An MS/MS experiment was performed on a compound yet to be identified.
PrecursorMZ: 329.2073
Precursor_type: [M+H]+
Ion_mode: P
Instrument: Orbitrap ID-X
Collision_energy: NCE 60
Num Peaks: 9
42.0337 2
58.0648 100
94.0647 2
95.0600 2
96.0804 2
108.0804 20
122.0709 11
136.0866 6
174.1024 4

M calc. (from [M+H]+): 329.2073 - 1.0073 = 328.2000 Da
Entry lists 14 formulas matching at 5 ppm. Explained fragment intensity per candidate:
C16H28N2O5 +0.6 ppm, 86%
C17H32N2S2 -2.0 ppm, 86%
C17H24N6O -3.5 ppm, 100%
Note: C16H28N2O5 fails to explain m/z 122.0709, but C17H24N6O accounts for it as C6H8N3+.
Highest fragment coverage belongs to C17H24N6O, which deviates by -3.5 ppm and has RDBE 9.
Annotated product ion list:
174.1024 C10H12N3+, loss of C7H13N3O
136.0866 C7H10N3+, loss of C10H15N3O
122.0709 C6H8N3+, loss of C11H17N3O
108.0804 C7H10N+, loss of C10H15N5O
58.0648 C3H8N+, loss of C14H17N5O
Candidate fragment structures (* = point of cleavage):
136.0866 *CN(C*)c1ccc(C)nn1
Taken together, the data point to o1nc(C(C)C)nc1CN1CC2CN(c3ccc(C)nn3)CC2C1 (C17H24N6O).
